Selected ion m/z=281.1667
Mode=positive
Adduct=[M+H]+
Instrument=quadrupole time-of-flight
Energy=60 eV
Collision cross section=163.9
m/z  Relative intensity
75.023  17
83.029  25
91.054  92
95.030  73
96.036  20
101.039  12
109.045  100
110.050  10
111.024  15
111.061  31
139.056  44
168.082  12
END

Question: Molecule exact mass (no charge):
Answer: 280.1587
Question: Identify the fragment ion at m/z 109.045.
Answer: C7H6F+
Question: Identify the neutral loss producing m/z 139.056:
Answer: C7H14N2O
Question: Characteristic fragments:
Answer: 109.045 = fluorobenzyl
Question: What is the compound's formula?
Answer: C15H21FN2O2
Question: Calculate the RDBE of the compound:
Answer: 6
Question: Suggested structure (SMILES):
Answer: NC(=O)CN(CCOc1ccccc1F)C1CCCC1
Question: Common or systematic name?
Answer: 2-{cyclopentyl[2-(2-fluorophenoxy)ethyl]amino}acetamide
